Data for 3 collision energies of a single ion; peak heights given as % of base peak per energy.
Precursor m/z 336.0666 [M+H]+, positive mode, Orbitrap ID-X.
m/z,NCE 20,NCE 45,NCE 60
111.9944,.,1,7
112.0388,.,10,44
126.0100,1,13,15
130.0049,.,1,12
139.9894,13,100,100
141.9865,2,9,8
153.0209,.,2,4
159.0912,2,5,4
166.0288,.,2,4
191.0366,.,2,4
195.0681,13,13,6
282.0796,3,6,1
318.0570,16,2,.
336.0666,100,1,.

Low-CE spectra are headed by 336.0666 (C16H16Cl2N3O+); high-CE spectra are headed by 139.9894 (C6H3ClNO+).
formula	C16H15Cl2N3O
smiles	O=C(Nc1cccc(Cl)c1N1CCCC1)c1cccnc1Cl
